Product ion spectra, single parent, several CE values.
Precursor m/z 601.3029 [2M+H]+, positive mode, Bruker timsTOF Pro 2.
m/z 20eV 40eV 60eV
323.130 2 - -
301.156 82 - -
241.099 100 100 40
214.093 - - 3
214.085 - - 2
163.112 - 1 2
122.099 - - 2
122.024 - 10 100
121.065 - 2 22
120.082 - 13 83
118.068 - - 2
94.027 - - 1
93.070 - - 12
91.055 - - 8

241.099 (C14H13N2O2+) rules the low-energy spectrum, and 122.024 (C6H4NO2+) rules the high-energy one.
Can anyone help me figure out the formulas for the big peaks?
301.156 C17H21N2O3+, 241.099 C14H13N2O2+, 122.024 C6H4NO2+, 121.065 C8H9O+, 120.082 C8H10N+, 93.070 C7H9+
So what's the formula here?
C17H20N2O3
Library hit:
6-hydroxy-N-({4-[(propan-2-yloxy)methyl]phenyl}methyl)pyridine-3-carboxamide
Best-matching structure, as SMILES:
CC(C)OCc1ccc(CNC(=O)c2ccc(O)nc2)cc1
